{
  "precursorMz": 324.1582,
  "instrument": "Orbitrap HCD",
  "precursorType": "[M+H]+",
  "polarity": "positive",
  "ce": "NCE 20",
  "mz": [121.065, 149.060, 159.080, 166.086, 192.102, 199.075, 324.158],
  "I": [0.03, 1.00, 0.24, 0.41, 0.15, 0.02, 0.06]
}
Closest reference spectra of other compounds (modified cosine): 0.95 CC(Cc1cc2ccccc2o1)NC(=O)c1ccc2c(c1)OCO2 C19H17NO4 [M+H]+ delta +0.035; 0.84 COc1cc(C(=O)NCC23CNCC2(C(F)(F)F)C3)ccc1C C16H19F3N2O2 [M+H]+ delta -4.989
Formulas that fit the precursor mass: C12H25N3O5S (-1.8 ppm), C8H21F4N7S (-1.9 ppm), C20H21NO3 (-3.8 ppm); 19 CHNOPSFCl formulas within 5 ppm
Top-ranked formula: C20H21NO3
Major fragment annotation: 192.102 C11H14NO2+, 166.086 C9H12NO2+, 159.080 C11H11O+, 149.060 C9H9O2+, 121.065 C8H9O+
Give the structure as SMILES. CCOc1ccccc1C(=O)NC(C)Cc1cc2ccccc2o1
